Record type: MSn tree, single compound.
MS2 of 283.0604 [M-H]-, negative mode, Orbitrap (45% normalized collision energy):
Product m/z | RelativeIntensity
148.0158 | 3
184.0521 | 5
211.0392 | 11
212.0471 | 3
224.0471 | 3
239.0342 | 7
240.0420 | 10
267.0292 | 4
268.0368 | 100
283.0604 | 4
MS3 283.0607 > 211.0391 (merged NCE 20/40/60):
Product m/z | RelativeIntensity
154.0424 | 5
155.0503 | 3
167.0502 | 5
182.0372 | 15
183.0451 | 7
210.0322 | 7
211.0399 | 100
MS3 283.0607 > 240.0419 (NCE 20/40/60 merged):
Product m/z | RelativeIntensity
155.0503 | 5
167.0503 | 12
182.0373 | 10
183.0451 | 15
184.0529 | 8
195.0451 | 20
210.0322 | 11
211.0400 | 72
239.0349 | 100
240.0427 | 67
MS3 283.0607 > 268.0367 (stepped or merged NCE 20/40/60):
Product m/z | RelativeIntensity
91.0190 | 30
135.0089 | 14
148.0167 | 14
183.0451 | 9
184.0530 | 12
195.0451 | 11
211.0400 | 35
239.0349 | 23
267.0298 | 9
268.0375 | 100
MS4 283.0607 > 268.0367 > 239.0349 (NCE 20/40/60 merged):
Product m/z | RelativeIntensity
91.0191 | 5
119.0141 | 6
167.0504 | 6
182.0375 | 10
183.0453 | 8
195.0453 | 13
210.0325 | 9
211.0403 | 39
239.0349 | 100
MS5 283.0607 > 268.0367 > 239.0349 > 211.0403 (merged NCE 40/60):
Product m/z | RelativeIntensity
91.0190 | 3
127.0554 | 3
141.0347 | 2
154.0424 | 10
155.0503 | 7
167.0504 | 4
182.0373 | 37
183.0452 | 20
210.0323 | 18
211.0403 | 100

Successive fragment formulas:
C16H11O5- -(C2H3O)-> C14H8O4-
C16H11O5- -(CH3)-> C15H8O5- -(CHO)-> C14H7O4- -(CO)-> C13H7O3-
Formula: C16H12O5
Np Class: Shikimates and Phenylpropanoids / Isoflavonoids
Smiles: COc1cc(-c2coc3cc(O)ccc3c2=O)ccc1O
Name: 3'-Methoxydaidzein
